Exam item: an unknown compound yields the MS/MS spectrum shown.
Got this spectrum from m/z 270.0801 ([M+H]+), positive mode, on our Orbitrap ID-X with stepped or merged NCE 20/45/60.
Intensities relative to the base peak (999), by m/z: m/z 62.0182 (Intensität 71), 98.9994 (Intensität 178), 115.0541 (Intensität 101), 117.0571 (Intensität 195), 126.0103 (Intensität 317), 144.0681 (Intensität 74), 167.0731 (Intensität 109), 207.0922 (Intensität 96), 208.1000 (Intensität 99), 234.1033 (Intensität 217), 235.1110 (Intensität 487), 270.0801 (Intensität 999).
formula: C15H12ClN3
smiles: Clc1ccc(Nc2cccc(-c3cn[nH]c3)c2)cc1
name: GKI-1
